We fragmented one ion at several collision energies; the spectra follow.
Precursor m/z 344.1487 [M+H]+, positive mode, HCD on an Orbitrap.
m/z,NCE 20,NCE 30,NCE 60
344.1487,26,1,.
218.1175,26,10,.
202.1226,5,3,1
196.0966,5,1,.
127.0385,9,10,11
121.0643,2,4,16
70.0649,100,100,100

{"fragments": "218.1175 C13H16NO2+; 127.0385 C6H7O3+; 121.0643 C8H9O+; 70.0649 C4H8N+", "formula": "C19H21NO5", "smiles": "COc1cccc(CC(=O)N2CCC(Oc3cc(C)oc(=O)c3)C2)c1"}
